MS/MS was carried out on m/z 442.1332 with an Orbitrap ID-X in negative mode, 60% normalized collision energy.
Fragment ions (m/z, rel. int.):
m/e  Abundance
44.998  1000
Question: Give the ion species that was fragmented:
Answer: [M+HCOO]-
Question: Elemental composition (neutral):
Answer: C20H17F2N5O2
Question: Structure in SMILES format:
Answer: Cc1c(-c2nc(Cc3cccc(F)c3)no2)nnn1CCOc1ccc(F)cc1
